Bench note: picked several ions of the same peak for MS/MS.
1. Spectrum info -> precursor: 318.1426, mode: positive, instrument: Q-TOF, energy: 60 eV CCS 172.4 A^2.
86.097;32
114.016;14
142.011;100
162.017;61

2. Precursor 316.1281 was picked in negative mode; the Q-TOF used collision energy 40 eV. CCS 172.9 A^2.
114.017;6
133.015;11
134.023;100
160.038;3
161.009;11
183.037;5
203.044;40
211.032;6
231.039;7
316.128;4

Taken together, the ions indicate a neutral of 317.1353 from 318.1426 as [M+H]+, 317.1354 from 316.1281 as [M-H]-.
Q: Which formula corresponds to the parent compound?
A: C14H18F3N3O2
Q: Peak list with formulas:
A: from the [M-H]- precursor, 231.039 C9H6F3N2O2-, 203.044 C8H6F3N2O-, 161.009 C6H2F3NO-, 134.023 C5H3F3N-, 133.015 C5H2F3N-
Q: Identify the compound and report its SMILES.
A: CC(NC(=O)c1c[nH]c(C(F)(F)F)c1)C(=O)N1CCCCC1
